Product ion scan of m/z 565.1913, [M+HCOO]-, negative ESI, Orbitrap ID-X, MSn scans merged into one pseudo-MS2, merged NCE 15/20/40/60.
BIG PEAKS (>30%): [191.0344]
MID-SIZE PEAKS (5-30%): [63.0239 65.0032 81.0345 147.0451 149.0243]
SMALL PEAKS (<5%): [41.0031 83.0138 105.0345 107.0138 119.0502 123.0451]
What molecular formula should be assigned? C26H32O11. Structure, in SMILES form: Cc1cc(=O)c2c(O)cc(OC3OC(COC(=O)C4=CCC(C(C)(C)O)CC4)C(O)C(O)C3O)cc2o1. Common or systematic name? cypellocarpin C. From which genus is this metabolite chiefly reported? Eucalyptus.
